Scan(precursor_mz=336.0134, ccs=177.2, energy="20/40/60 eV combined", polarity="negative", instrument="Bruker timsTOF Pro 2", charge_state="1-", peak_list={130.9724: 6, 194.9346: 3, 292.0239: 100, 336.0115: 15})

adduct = [M-H]-
neutral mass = 337.0209
precursor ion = C12H15ClNO4S2-
fragments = 292.0239 C11H15ClNO2S2-, 130.9724 C5H4ClS-
neutral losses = CO2 (carbon dioxide) to 292.0239
formula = C12H16ClNO4S2
rdbe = 5
smiles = Cc1cc(S(=O)(=O)N2CC(C(=O)O)CCC2C)sc1Cl
